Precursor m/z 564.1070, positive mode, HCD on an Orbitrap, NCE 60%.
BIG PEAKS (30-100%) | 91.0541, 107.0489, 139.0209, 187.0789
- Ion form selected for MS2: [M+H]+
- What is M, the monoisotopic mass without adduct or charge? 563.1001
- Candidate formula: C25H20F7NO4S
- Identify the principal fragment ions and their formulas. 139.0209 C7H7OS+, 91.0541 C7H7+
- Proposed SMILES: CCS(=O)(=O)c1ccc(CC(=O)Nc2ccc(-c3ccc(C(O)(C(F)(F)F)C(F)(F)F)cc3F)cc2)cc1
